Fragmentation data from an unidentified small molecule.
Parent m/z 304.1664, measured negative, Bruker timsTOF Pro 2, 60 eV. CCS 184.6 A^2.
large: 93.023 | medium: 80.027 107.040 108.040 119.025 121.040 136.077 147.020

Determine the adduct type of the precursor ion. [M-H]-
Candidate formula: C16H23N3O3
Functional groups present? amide; pyridine; piperidine
SMILES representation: CCOCC(=O)N1CCC(C(=O)Nc2cc(C)ccn2)CC1
